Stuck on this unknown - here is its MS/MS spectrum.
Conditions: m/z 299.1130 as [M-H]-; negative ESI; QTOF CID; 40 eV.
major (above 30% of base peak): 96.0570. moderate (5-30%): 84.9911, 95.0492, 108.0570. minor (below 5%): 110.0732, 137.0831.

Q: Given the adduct [M-H]-, what is the neutral mass? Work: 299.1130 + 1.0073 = 300.1203 Da.
Mass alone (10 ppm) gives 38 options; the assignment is C13H15F3N4O, error +1.6 ppm, RDBE 7.
Interpretation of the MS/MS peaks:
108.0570 C5H6N3-, loss of C8H8F3NO
96.0570 C4H6N3-, loss of C9H8F3NO
95.0492 C6H7O-, loss of C7H7F3N4
84.9911 CF3O-, loss of C12H14N4
Hence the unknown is Cc1nc(CCNCc2cccc(OC(F)(F)F)c2)n[nH]1, corresponding to C13H15F3N4O.
